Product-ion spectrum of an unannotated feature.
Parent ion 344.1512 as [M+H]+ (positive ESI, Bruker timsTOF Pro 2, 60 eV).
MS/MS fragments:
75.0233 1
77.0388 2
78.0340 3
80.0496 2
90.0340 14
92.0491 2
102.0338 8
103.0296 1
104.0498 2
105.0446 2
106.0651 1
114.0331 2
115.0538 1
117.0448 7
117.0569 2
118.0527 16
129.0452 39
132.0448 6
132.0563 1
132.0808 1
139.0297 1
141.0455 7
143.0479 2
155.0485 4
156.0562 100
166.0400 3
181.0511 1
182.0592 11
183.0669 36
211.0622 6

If [M+H]+ is correct, the neutral compound is 344.1512 - 1.0073 = 343.1439 Da.
49 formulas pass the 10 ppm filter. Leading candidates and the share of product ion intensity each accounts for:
C17H18FN5O2 -1.5 ppm, 100%
C20H17N5O +1.8 ppm, 100%
C18H22N3O2P -3.0 ppm, 100%
C19H22ClN3O -3.5 ppm, 100%
C17H21N5OS -8.0 ppm, 100%
Parsimony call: C20H17N5O (+1.8 ppm, RDBE 15) beats C17H18FN5O2, which covers the fragments equally but needs more heteroatom kinds.
Explaining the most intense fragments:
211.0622 C11H7N4O+, loss of C9H11N
183.0669 C10H7N4+, loss of C10H11NO
156.0562 C9H6N3+, loss of C11H12N2O
141.0455 C9H5N2+, loss of C11H13N3O
132.0448 C8H6NO+, loss of C12H12N4
102.0338 C7H4N+, loss of C13H14N4O
90.0340 C6H4N+, loss of C14H14N4O
Likely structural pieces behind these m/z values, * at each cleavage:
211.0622 *C(=O)c1cccc(-n2ncc(C#N)c2N)c1
183.0669 *c1cccc(-n2ncc(C#N)c2N)c1
156.0562 *c1cccc(-n2ncc(*)c2N)c1
Answer: C20H17N5O, N#Cc1cnn(-c2cccc(C(=O)N3CCCc4ccccc43)c2)c1N
